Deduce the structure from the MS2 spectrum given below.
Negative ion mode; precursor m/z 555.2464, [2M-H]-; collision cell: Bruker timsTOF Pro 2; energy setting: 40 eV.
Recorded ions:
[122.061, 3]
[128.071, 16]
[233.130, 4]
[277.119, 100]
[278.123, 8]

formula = C14H18N2O4
rdbe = 7
groups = carboxylic acid, amide, pyridine, piperidine
smiles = Cc1cccn(CC(=O)N2CCC(C(=O)O)CC2)c1=O
